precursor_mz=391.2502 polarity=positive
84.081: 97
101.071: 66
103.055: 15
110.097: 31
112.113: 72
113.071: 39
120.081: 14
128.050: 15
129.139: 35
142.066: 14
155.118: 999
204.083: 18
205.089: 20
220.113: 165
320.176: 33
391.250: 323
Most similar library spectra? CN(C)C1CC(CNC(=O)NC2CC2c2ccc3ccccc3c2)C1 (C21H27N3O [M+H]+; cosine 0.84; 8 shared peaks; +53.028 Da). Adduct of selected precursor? [M+H]+. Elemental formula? C24H30N4O. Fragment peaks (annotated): 320.176 C20H22N3O+, 220.113 C16H14N+, 155.118 C8H15N2O+, 129.139 C7H17N2+, 113.071 C5H9N2O+, 112.113 C7H14N+, 101.071 C4H9N2O+, 84.081 C5H10N+. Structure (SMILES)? c1[nH]c2ccccc2c1C(CNC(=O)NCCCN1CCCC1)c1ccccc1. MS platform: Bruker timsTOF Pro 2. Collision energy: 20/40/60 eV combined. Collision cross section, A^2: 195.8.
